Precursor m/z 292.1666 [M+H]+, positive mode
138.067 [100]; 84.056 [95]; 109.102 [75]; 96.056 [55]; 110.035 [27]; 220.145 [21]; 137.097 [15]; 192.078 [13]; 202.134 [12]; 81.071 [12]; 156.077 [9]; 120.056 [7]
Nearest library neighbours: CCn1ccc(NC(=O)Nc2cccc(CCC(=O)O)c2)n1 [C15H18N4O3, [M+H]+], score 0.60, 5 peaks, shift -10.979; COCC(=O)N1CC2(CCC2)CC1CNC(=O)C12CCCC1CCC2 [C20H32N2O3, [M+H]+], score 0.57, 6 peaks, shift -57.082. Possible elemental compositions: C15H21N3O3 (+3.5 ppm), C8H18FN9O2 (+8.8 ppm), C15H24ClF2N (+9.6 ppm); 16 CHNOPSFCl formulas within 10 ppm. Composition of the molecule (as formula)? C15H21N3O3. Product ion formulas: 220.145 C12H18N3O+; 192.078 C9H10N3O2+; 138.067 C6H8N3O+; 137.097 C9H13O+; 110.035 C4H4N3O+; 109.102 C8H13+; 96.056 C4H6N3+; 84.056 C3H6N3+. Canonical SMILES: CC1CC2CC2CC1C(=O)Nc1ccn(CCC(=O)O)n1. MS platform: Bruker timsTOF Pro 2. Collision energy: 40 eV. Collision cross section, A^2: 172.4.
